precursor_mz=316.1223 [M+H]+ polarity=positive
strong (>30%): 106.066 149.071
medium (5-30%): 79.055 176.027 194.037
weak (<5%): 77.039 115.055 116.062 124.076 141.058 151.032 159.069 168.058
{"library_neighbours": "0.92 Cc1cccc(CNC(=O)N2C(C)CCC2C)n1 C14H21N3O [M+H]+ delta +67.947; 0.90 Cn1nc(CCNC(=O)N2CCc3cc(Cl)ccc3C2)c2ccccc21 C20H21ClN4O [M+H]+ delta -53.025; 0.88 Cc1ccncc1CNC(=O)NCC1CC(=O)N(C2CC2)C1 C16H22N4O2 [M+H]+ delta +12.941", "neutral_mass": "315.1138", "formula": "C17H18ClN3O", "precursor_ion": "C17H19ClN3O+", "rdbe": "10", "smiles": "Cc1cccc(CNC(=O)N2CCc3cc(Cl)ccc3C2)n1", "instrument": "Bruker timsTOF Pro 2", "collision_energy": "40 eV", "ccs": "177.7"}
